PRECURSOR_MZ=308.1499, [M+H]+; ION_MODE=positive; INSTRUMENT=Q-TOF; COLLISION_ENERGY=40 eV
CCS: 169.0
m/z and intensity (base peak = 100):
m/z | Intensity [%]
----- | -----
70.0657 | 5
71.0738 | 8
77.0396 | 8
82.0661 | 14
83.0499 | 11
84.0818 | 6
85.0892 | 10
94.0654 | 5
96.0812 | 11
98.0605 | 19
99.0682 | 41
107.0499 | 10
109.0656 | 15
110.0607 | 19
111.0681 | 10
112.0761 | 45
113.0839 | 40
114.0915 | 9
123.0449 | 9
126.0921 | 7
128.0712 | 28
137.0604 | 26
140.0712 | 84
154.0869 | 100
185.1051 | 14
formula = C16H21NO5
smiles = COc1ccc(OCC(=O)N2CCOCC23CCOC3)cc1
